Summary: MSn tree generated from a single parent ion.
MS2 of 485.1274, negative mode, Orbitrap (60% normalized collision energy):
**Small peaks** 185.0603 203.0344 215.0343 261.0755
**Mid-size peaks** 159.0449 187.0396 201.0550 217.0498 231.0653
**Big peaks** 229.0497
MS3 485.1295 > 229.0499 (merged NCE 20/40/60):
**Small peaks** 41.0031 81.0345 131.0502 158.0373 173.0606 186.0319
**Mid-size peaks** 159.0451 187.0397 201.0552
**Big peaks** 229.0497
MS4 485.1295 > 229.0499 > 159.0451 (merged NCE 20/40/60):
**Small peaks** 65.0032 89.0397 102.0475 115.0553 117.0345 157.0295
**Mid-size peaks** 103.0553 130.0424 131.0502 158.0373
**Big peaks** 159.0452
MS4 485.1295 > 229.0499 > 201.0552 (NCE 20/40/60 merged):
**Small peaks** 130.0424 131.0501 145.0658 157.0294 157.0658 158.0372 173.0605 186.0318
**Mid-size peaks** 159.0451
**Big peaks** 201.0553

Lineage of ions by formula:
C21H25O13- -(C8H16O9)-> C13H9O4- -(C3H2O2)-> C10H7O2-
C21H25O13- -(C8H16O9)-> C13H9O4- -(CO)-> C12H9O3-
ADDUCT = [M-H]-
FORMULA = C21H26O13
SMILES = c1(=O)oc(C)cc2cc3c(c(O)c12)C(OC(O)C(O)C(O)C(O)C(O)CO)CC(OC)C(=O)O3
